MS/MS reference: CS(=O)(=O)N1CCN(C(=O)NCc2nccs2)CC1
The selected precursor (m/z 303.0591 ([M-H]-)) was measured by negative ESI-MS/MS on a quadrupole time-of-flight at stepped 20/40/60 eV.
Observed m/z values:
strong (>30%): 163.054 [C5H11N2O2S-] 163.058
